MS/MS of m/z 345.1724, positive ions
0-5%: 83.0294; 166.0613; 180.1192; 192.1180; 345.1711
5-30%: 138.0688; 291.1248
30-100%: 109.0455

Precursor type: [M+H]+
Which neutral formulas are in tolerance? C18H21FN4O2 (+0.8 ppm), C13H24F4N4S (-1.9 ppm), C15H22F2N4O3 (-2.5 ppm), C11H26F2N6S2 (+6.6 ppm), C11H26FN4O5P (+7.7 ppm); 53 CHNOPSFCl formulas within 10 ppm
Formula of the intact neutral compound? C18H21FN4O2
Calc. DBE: 10
Q: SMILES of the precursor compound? O=C(C1CCc2n[nH]c(=O)n2C1)N(Cc1ccccc1F)CC1CC1
Instrument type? Bruker timsTOF Pro 2
Which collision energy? 40 eV
Collision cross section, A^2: 181.5
